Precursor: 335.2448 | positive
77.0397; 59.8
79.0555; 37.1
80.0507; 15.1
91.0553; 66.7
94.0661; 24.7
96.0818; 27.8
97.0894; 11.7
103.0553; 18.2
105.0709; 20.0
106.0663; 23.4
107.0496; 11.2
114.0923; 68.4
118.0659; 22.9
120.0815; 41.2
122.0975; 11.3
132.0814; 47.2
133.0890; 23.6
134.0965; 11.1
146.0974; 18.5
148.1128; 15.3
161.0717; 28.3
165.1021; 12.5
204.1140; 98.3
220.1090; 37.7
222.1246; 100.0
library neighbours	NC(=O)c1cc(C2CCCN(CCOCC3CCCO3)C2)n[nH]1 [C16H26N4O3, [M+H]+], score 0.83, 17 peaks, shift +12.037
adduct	[M+H]+
candidate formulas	C18H30N4O2 (+1.9 ppm), C16H35N2O3P (-3.0 ppm), C17H34O6 (+5.9 ppm), C13H28F2N8 (-8.9 ppm); 13 CHNOPSFCl formulas within 10 ppm
formula	C18H30N4O2
groups	amide; tertiary amine; piperidine; pyrazole
smiles	NC(=O)c1cc(C2CCCN(CCOC3CCCCCC3)C2)n[nH]1
instrument	Bruker timsTOF Pro 2
collision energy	60 eV
ccs	191.9
